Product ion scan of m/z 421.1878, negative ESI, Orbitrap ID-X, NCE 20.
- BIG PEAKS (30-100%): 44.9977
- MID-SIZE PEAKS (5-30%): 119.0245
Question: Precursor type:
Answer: [M+HCOO]-
Question: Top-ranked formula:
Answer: C22H24N4O2
Question: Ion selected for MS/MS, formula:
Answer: C23H25N4O4-
Question: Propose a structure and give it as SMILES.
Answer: c1(C#N)ccc(OC2CCN(C(=O)NC(c3ccccc3)C3CCC3)C2)nc1
